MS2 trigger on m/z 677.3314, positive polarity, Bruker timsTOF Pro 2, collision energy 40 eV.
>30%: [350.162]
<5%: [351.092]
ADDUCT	[2M+Na]+
FORMULA	C17H21N5O2
